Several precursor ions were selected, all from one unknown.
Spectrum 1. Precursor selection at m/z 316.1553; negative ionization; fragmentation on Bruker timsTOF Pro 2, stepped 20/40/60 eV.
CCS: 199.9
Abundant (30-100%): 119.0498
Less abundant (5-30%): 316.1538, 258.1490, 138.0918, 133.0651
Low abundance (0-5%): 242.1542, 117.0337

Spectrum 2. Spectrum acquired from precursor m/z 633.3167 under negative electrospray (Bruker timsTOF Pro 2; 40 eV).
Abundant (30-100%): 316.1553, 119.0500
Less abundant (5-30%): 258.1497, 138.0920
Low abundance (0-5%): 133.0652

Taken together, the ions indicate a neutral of 317.1626 from 316.1553 as [M-H]-; 317.1620 from 633.3167 as [2M-H]-.
1. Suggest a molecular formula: C18H23NO4
2. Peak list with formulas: from the [2M-H]- precursor, 316.1553 C18H22NO4-; 258.1497 C16H20NO2-; 138.0920 C8H12NO-; 133.0652 C9H9O-; 119.0500 C8H7O-
3. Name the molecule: 2-(4-{1-[(cyclohept-4-en-1-yl)formamido]ethyl}phenoxy)acetic acid
4. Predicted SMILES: CC(NC(=O)C1CCC=CCC1)c1ccc(OCC(=O)O)cc1
